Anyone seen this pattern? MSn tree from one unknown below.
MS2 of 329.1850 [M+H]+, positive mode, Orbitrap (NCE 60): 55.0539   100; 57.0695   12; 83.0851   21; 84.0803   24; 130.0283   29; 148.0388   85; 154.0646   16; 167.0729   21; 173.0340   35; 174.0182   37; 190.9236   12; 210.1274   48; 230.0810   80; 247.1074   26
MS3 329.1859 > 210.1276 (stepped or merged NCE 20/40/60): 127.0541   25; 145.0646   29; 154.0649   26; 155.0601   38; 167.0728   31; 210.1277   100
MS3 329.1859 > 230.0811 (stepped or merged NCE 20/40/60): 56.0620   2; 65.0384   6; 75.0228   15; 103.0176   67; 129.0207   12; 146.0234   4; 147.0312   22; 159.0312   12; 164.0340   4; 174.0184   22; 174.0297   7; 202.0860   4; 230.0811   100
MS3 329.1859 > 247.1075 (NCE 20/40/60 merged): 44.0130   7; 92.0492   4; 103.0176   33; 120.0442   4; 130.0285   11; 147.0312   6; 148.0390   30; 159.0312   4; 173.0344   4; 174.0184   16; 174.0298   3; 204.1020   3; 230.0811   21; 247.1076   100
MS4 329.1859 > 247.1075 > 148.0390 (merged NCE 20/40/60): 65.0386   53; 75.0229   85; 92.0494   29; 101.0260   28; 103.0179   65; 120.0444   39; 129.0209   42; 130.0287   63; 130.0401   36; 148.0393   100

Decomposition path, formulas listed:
C19H25N2O3+ -(C6H13N)-> C13H12NO3+
C19H25N2O3+ -(C6H10)-> C13H15N2O3+ -(C5H9NO)-> C8H6NO2+
Composition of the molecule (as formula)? C19H24N2O3. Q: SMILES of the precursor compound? c1cc2c(cc1C(=O)NC1CCCCC1)C(=O)N(CC(C)C)C2=O.
